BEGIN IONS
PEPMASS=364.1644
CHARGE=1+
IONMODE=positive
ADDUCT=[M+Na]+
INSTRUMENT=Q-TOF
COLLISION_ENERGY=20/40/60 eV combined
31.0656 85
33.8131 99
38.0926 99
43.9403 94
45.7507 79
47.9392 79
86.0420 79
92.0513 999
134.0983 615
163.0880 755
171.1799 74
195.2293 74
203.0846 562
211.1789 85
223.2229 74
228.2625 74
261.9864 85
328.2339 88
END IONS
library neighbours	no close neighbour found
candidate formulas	C12H23N9OS (+1.6 ppm), C19H23N3O3 (+3.6 ppm), C19H23F4N (-4.3 ppm); 40 CHNOPSFCl formulas within 10 ppm
formula	C19H23N3O3
precursor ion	C19H23N3NaO3+
fragments	163.0880 C9H11N2O+, 134.0983 C9H12N+, 92.0513 C6H6N+
rdbe	10
groups	carboxylic acid, amide, benzene ring, pyrazole
smiles	CC1CCn2ncc(C(=O)N(Cc3ccccc3)C(C)C(=O)O)c2C1
